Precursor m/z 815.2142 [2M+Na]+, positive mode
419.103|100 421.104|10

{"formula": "C18H22Cl2N4O2", "instrument": "Bruker timsTOF Pro 2", "collision_energy": "40 eV", "ccs": "268.5"}
